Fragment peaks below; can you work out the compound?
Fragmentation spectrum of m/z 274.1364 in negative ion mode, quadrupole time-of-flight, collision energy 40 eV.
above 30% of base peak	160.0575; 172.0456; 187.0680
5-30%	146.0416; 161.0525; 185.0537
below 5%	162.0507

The [M-H]- assignment implies a neutral mass of 274.1364 + 1.0073 = 275.1437 Da.
12 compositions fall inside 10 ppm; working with C15H18FN3O (+1.0 ppm; RDBE 8).
Assign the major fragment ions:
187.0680 C11H8FN2-, loss of C4H9NO
172.0456 C10H5FN2-, loss of C5H12NO
161.0525 C9H6FN2-, loss of C6H11NO
160.0575 C10H7FN-, loss of C5H10N2O
146.0416 C9H5FN-, loss of C6H12N2O
Substructures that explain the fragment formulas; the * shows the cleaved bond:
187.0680 *C(C)Nc1ccnc2cc(F)ccc12
172.0456 *C(*)Nc1ccnc2cc(F)ccc12
161.0525 *Nc1ccnc2cc(F)ccc12
146.0416 *c1ccnc2cc(F)ccc12
Note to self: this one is CCN(C)C(=O)C(C)Nc1ccnc2cc(F)ccc12, C15H18FN3O.
